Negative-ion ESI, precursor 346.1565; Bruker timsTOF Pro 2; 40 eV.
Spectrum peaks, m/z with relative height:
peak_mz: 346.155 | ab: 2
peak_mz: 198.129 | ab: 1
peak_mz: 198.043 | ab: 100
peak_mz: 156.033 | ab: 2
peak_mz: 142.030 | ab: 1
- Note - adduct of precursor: [M-H]-
- Formula: C21H21N3O2
- MS2 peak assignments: 198.043 C11H6N2O2-
- Candidate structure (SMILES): CC(C)C(NCc1nc2c(oc3ccccc32)c(=O)[nH]1)c1ccccc1
